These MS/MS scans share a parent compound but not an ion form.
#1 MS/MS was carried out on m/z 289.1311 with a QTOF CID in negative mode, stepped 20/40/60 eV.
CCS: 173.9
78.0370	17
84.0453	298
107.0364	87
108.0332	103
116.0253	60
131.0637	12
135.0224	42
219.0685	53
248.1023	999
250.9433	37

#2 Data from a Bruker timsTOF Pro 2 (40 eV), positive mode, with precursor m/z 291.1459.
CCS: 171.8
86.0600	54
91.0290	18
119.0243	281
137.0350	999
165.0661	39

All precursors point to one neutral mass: 290.1384 from 289.1311 as [M-H]-, 290.1386 from 291.1459 as [M+H]+.
{"formula": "C14H18N4O3", "fragments": "from the [M-H]- precursor, 116.0253 C6H2N3-, 108.0332 C5H4N2O-, 84.0453 C4H6NO-", "smiles": "CCOc1ccc(NC(=O)N(C)c2c(C)noc2C)cn1"}
